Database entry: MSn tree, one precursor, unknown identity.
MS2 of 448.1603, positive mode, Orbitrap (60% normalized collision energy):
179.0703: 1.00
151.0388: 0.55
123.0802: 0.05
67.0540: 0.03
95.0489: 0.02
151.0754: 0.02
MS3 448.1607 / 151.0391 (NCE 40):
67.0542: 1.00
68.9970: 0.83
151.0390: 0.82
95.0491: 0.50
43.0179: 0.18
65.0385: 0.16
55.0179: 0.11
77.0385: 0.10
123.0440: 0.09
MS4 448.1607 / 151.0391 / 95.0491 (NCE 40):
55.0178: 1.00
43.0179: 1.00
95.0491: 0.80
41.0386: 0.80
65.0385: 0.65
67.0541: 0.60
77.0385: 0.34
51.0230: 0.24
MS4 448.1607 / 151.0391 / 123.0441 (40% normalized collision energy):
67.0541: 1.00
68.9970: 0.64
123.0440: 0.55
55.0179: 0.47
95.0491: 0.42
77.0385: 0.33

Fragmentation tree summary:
C22H26NO9+, minus C14H19NO6 gives C8H7O3+, minus C2O2 gives C6H7O+
C22H26NO9+, minus C14H19NO6 gives C8H7O3+, minus CO gives C7H7O2+
Q: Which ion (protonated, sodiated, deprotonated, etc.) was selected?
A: [M+H]+
Q: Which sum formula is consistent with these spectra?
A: C22H25NO9
Q: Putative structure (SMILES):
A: Cc1cc(OC(=O)c2c(C)c(C)c(O)c(C)c2O)cc(O)c1C(=O)NC(C(=O)O)C(C)O
